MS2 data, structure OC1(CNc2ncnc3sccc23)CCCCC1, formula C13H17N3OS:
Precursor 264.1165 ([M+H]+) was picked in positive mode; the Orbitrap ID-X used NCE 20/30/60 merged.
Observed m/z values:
mz=55.0540, abundance=9
mz=67.0539, abundance=34
mz=93.0696, abundance=6
mz=95.0853, abundance=31
mz=135.0008, abundance=10
mz=152.0275, abundance=37
mz=164.0276, abundance=10
mz=246.1063, abundance=100
mz=264.1170, abundance=46
